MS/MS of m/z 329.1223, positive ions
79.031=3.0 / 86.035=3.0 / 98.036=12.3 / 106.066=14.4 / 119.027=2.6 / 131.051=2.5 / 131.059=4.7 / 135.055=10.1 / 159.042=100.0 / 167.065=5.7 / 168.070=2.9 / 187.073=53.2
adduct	[M+H]+
candidate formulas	C14H15F3N4O2 (+1.0 ppm), C9H16ClF3N8 (+3.6 ppm), C12H20F3N2O3P (-4.1 ppm), C11H24N2O5S2 (+7.2 ppm); 62 CHNOPSFCl formulas within 10 ppm
formula	C14H15F3N4O2
fragments	187.073 C10H10F3+
smiles	CC(C)(C(=O)NCc1n[nH]c(=O)[nH]1)c1cccc(C(F)(F)F)c1
instrument	Bruker timsTOF Pro 2
collision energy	40 eV
ccs	177.8
